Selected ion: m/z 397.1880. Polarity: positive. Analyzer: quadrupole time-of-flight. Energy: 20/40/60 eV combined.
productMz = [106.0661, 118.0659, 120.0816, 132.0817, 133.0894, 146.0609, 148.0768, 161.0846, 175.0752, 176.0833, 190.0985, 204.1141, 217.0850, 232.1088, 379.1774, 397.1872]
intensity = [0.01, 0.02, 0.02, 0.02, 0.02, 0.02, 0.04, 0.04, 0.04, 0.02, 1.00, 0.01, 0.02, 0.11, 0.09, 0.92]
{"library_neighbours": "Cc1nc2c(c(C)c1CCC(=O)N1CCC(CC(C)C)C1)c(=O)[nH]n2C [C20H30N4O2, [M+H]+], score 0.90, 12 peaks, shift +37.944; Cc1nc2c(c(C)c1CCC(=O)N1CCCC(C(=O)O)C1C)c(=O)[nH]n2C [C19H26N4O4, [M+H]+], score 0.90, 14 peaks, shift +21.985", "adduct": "[M+H]+", "formula": "C21H24N4O4", "neutral_losses": "H2O (water) to 379.1774", "rdbe": "12", "groups": "carboxylic acid; amide; benzene ring; pyridine; pyrazole", "smiles": "Cc1nc2c(c(C)c1CCC(=O)Nc1cccc(CCC(=O)O)c1)c(=O)[nH]n2C"}
